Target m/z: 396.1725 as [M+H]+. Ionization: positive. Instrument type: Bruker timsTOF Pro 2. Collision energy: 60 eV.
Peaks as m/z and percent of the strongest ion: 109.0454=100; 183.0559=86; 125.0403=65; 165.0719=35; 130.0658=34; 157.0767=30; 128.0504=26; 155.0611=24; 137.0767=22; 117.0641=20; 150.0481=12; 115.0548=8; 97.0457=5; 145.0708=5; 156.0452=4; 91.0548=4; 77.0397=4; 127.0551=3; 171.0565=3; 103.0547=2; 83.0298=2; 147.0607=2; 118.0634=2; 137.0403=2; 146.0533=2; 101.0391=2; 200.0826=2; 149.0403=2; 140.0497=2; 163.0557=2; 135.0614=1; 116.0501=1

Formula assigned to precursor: C22H23FN3O3+. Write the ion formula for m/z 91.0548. C7H7+. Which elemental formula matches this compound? C22H22FN3O3. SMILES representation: COCc1c(C(=O)NC2CCCOc3cc(F)ccc32)cnn1-c1ccccc1.
